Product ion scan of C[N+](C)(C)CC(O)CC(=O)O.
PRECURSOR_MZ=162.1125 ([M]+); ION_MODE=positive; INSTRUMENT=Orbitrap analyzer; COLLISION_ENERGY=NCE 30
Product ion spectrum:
Abundant	103.039	162.112	60.080	85.028	102.091
Less abundant	43.018	57.033
Low abundance	73.028
